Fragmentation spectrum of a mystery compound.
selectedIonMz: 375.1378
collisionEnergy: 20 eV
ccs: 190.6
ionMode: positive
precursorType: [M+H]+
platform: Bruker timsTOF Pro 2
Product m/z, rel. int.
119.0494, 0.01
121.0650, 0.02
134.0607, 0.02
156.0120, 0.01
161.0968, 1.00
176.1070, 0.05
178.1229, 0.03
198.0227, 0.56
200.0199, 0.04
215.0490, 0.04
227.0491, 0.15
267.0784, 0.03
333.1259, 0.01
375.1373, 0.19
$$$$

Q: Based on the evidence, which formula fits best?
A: C19H22N2O4S
Q: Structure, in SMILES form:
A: COc1ccc(C2CCN(S(=O)(=O)c3ccc(NC(C)=O)cc3)C2)cc1
